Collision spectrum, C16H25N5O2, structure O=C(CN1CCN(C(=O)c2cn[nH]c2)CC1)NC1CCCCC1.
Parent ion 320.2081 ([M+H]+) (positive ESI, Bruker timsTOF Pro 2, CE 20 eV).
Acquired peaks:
strong (>30%): 226.192 [C12H24N3O+] 320.209 [C16H26N5O2+] 193.109 [C9H13N4O+] 99.092 [C5H11N2+]
